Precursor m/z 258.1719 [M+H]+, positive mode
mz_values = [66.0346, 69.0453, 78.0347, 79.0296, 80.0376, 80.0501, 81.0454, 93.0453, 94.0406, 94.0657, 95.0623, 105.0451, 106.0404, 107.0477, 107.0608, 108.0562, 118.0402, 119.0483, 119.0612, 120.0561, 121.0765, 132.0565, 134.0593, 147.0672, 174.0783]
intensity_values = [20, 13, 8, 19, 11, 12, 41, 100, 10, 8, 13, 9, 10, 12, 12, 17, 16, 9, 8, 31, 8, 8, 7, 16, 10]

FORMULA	C14H19N5
SMILES	N1(c2cncc(-n3cccn3)n2)CCCCCCC1
INSTRUMENT	Bruker timsTOF Pro 2
COLLISION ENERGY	60 eV
CCS	162.5
